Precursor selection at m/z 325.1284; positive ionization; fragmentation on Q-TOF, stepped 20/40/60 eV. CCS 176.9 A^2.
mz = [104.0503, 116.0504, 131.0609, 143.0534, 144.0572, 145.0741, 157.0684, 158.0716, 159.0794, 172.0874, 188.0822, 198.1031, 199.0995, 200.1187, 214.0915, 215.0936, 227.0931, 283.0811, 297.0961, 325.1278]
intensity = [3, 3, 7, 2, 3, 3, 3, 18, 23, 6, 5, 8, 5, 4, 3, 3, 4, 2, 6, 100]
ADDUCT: [M+H]+
CANDIDATE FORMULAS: C9H20N6O5S (-1.4 ppm), C15H15F3N4O (+4.1 ppm), C8H12F4N10 (+8.9 ppm); 53 CHNOPSFCl formulas within 10 ppm
FORMULA: C15H15F3N4O
NEUTRAL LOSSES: C2H4 (ethylene) to 297.0961
SMILES: N(CC(F)(F)F)(C(=O)c1cncc(-c2cnn(C)c2)c1)C1CC1
